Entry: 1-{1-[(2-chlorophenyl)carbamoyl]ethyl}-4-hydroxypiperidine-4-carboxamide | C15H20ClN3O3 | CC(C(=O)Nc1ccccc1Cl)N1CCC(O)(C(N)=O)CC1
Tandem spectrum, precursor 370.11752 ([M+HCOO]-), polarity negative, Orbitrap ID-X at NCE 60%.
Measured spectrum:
- tall, above 30% of base peak: 126.01114 / 197.04834
- medium, 5-30%: 41.99809 / 44.99775 / 69.03406 / 90.03457
